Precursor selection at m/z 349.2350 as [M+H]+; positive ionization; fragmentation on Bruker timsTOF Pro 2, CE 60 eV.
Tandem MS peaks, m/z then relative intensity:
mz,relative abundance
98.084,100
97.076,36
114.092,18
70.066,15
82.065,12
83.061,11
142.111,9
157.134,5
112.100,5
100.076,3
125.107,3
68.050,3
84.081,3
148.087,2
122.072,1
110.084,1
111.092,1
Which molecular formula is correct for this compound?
C17H28N6O2
Molecular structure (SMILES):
COCCN1CCN(CC(=O)N2CCN(c3cnccn3)CC2)CC1
